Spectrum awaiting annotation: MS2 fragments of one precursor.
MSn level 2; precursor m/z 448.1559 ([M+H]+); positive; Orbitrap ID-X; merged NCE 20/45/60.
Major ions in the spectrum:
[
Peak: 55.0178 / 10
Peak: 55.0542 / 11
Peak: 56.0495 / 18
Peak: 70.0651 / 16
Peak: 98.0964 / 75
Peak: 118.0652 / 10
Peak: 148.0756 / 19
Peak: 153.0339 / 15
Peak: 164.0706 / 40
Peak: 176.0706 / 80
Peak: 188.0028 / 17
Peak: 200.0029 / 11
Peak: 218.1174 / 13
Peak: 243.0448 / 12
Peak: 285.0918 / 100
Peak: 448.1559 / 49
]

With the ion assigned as [M+H]+, the free molecule has mass 448.1559 - 1.0073 = 447.1486.
Formula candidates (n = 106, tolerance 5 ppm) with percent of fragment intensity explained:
C18H24ClF2N5O4 +0.3 ppm, 100%
C20H28Cl2FN3O3 -1.2 ppm, 100%
C23H27Cl2N3O2 +1.3 ppm, 100%
C22H27ClN3O3P +1.7 ppm, 100%
Rather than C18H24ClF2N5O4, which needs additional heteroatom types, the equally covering C23H27Cl2N3O2 is selected (+1.3 ppm, RDBE 11).
Reading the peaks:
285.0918 C14H19Cl2N2+, loss of C9H9NO2
218.1174 C13H16NO2+, loss of C10H12Cl2N2
188.0028 C8H8Cl2N+, loss of C15H20N2O2
176.0706 C10H10NO2+, loss of C13H18Cl2N2
164.0706 C9H10NO2+, loss of C14H18Cl2N2
148.0756 C9H10NO+, loss of C14H18Cl2N2O
98.0964 C6H12N+, loss of C17H16Cl2N2O2
70.0651 C4H8N+, loss of C19H20Cl2N2O2
56.0495 C3H6N+, loss of C20H22Cl2N2O2
Q: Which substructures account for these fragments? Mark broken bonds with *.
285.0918 *CCCCN1CCN(c2cccc(Cl)c2Cl)CC1
218.1174 *CCCCOc1ccc2c(c1)NC(=O)CC2
176.0706 *COc1ccc2c(c1)NC(=O)CC2
164.0706 *Oc1ccc2c(c1)NC(=O)CC2
Class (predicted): Organoheterocyclic compounds > Diazinanes > Piperazines
Answer: Aripiprazole; C23H27Cl2N3O2; c1ccc(Cl)c(Cl)c1N1CCN(CCCCOc2ccc3c(c2)NC(=O)CC3)CC1
